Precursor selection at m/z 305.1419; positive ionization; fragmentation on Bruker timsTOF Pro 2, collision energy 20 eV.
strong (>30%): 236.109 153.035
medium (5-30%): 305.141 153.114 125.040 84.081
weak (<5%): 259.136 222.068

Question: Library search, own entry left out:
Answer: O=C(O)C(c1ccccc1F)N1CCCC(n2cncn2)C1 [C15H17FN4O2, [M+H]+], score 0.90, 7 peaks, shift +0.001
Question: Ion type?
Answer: [M+H]+
Question: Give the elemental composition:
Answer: C15H17FN4O2
Question: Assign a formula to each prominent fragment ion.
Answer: 259.136 C14H16FN4+, 236.109 C13H15FNO2+, 153.114 C7H13N4+, 153.035 C8H6FO2+, 125.040 C7H6FO+, 84.081 C5H10N+
Question: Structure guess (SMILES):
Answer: O=C(O)C(c1ccc(F)cc1)N1CCCC(n2cncn2)C1
